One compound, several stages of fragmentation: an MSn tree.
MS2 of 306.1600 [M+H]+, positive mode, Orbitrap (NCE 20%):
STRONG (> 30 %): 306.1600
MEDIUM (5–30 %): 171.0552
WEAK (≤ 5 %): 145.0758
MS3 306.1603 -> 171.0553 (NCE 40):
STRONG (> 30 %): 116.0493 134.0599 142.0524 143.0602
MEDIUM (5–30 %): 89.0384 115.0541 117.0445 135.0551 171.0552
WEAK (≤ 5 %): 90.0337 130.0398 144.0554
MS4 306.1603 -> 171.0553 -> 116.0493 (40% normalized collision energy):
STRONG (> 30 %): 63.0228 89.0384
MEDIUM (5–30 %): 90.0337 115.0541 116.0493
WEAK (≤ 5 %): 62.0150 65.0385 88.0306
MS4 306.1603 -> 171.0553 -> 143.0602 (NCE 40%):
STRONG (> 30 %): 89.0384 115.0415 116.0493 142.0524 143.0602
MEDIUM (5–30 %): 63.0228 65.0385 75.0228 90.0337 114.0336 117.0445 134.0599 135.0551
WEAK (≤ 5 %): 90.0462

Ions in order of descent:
C19H20N3O+ -(C9H13N)-> C10H7N2O+ -(C2HNO)-> C8H6N+
C19H20N3O+ -(C9H13N)-> C10H7N2O+ -(CO)-> C9H7N2+
- What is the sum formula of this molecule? C19H19N3O
- State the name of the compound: N-(2-ethyl-6-methylphenyl)-4-pyrazol-1-ylbenzamide
- Canonical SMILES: c1cc(-n2cccn2)ccc1C(=O)Nc1c(C)cccc1CC
